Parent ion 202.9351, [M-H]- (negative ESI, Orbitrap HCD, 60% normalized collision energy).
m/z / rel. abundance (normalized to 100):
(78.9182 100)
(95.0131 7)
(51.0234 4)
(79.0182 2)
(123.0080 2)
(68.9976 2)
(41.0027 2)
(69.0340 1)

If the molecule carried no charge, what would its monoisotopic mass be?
203.9422
Precursor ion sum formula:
C6H4BrO3-
Write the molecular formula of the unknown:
C6H5BrO3
Unsaturation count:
4
Which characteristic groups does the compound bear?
phenol; benzene ring; aryl bromide
Deduced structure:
Oc1cc(O)c(Br)c(O)c1
What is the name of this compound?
2-bromobenzene-1,3,5-triol
